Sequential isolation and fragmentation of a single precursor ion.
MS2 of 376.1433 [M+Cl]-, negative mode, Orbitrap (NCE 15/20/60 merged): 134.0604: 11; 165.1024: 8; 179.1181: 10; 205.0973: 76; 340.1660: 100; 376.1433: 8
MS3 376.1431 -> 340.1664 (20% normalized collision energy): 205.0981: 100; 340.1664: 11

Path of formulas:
C19H23ClN3O3- -(ClH)-> C19H22N3O3-
FORMULA	C19H23N3O3
SMILES	C(C(=O)Nc1cccc(C(C)=O)c1)n1c(C)nc(C(C)(C)C)cc1=O
